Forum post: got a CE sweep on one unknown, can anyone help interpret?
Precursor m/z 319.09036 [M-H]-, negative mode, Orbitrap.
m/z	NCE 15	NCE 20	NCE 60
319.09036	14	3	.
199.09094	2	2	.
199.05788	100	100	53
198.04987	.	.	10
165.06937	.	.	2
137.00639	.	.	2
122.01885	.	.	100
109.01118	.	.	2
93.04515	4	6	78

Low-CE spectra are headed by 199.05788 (C13H11S-); high-CE spectra are headed by 122.01885 (C7H6S-).
Q: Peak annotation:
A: 199.05788 C13H11S-; 122.01885 C7H6S-; 93.04515 C5H5N2-
Q: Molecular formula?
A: C19H16N2OS
Q: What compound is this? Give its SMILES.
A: O=C(Nc1ccncc1)C(Sc1ccccc1)c1ccccc1
